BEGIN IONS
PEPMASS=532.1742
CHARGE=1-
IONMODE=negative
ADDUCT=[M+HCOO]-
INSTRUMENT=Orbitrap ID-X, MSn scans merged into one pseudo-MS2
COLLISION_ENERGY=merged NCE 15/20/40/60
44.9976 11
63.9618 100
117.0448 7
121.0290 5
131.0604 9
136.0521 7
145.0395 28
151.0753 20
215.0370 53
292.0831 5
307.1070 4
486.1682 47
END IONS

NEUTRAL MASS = 487.1777
FORMULA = C24H29N3O6S
FRAGMENTS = 486.1682 C24H28N3O6S-; 151.0753 C9H11O2-; 131.0604 C8H7N2-; 117.0448 C7H5N2-; 63.9618 O2S-
SMILES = COc1cc(CS(=O)(=O)c2nc3ccccc3n2CC(=O)N2CC(C)OC(C)C2)cc(OC)c1
